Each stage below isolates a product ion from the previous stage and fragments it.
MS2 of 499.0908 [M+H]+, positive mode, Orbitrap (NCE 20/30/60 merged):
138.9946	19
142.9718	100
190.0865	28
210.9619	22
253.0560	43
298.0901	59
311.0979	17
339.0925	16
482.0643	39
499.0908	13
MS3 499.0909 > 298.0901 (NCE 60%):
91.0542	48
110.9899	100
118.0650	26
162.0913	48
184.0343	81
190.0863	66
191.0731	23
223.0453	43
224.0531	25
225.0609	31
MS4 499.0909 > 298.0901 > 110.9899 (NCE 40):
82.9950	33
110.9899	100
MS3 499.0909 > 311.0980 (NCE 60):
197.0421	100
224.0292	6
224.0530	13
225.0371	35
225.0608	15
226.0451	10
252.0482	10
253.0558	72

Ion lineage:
C25H24ClN2O3S2+ -(C8H8ClNOS)-> C17H16NO2S+
Q: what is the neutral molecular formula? C25H23ClN2O3S2. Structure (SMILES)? O=C1CC(c2ccc(N3CCOCC3)cc2)(c2ccsc2)NC(=O)C1Sc1ccccc1Cl.
